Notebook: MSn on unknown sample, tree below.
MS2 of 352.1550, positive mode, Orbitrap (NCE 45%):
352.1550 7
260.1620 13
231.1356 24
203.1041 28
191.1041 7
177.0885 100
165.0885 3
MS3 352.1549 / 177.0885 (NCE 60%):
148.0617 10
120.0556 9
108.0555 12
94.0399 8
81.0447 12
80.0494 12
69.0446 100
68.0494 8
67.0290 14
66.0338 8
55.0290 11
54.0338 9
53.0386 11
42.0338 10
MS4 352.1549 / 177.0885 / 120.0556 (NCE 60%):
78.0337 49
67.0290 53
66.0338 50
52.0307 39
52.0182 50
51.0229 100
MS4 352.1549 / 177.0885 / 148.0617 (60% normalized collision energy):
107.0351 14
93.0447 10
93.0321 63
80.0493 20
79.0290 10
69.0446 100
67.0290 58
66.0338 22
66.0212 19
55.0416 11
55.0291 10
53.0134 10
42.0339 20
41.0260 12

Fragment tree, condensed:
C14H22N7O2S+, minus C7H13NO2S gives C7H9N6+, minus CH3N3 gives C6H6N3+
C14H22N7O2S+, minus C7H13NO2S gives C7H9N6+, minus CH3N gives C6H6N5+
Which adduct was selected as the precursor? [M+H]+
Elemental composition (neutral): C14H21N7O2S
Output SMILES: Cn1c(-c2ccn[nH]2)nnc1N1CCC(N2CCCS2(=O)=O)CC1
